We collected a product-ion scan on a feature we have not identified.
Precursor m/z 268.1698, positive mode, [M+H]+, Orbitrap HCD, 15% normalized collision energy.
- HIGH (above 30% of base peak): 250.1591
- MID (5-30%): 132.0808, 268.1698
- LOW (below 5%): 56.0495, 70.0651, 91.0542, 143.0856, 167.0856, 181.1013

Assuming [M+H]+, subtracting the adduct gives 268.1698 - 1.0073 = 267.1625 Da for the neutral.
Tolerance 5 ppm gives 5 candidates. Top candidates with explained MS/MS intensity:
C10H23ClFN5 -0.3 ppm, 3%
C18H21NO +0.8 ppm, 100%
C8H19F2N7O +2.3 ppm, 97%
C15H22FNO2 -3.5 ppm, 10%
Assigned: C18H21NO; ppm error +0.8; rings + double bonds 9.
Reading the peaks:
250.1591 C18H20N+, loss of water (H2O)
132.0808 C9H10N+, loss of C9H12O
Substructure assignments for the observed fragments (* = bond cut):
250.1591 *C(c1ccccc1)(c1ccccc1)C1CCNCC1
Which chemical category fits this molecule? Diphenylmethanes
The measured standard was Azacyclonol (C18H21NO), SMILES OC(c1ccccc1)(c1ccccc1)C1CCNCC1.
